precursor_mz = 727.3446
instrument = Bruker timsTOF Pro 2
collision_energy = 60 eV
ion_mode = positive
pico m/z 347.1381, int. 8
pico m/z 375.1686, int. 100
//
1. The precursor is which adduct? [2M+Na]+
2. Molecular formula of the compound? C21H24N2O3
3. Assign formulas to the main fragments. 375.1686 C21H24N2NaO3+
4. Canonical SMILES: COc1ccccc1CC(=O)NCc1cccc(NC(=O)C2CCC2)c1
